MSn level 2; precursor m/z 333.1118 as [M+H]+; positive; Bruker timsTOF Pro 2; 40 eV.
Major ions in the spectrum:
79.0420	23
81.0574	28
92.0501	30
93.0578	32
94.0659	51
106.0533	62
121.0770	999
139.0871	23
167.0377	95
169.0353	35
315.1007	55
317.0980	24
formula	C16H17ClN4O2
neutral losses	H2O (water) to 315.1007
groups	amide, benzene ring, pyridine, aryl chloride
smiles	CC(=O)Nc1ccc(NC(=O)c2cc(N(C)C)ccn2)c(Cl)c1
